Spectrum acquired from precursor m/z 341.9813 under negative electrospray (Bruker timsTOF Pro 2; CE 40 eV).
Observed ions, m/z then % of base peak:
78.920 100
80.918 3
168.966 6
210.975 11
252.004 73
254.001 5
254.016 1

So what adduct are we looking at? [M-H]-
Formula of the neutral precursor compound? C13H14BrNO3S
Tentative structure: Cc1c(Br)cccc1C(=O)NC1(C(=O)O)CCSC1
